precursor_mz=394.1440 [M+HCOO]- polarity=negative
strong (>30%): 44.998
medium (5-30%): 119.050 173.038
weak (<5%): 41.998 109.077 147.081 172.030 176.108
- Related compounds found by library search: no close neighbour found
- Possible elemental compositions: C17H23N3O3S (-0.6 ppm), C12H26F2NO6P (-2.2 ppm), C12H23F4N3O2S (+3.1 ppm); 32 CHNOPSFCl formulas within 5 ppm
- Write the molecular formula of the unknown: C17H23N3O3S
- Best-matching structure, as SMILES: Cc1nn(C)c(C)c1S(=O)(=O)N1CCC(c2ccc(O)cc2)CC1
- Instrument: Orbitrap ID-X
- Which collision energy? 60% (normalized)
